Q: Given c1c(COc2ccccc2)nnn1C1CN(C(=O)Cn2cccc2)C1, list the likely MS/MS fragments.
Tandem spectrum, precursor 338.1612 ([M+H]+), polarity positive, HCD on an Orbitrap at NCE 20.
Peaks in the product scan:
(187.0869 0.58) = C11H11N2O+
(170.0603 0.18)
(161.0712 0.18) = C9H9N2O+
(159.0919 0.78)
(147.0919 0.19) = C9H11N2+
(146.0602 0.20) = C9H8NO+
(145.0762 0.41) = C9H9N2+
(135.0919 0.19) = C8H11N2+
(133.0762 0.51) = C8H9N2+
(132.0809 0.20)
(131.0493 0.19)
(118.0652 0.23)
(106.0652 0.58)
(94.0652 0.21)
(80.0494 1.00) = C5H6N+
(56.0495 0.19) = C3H6N+
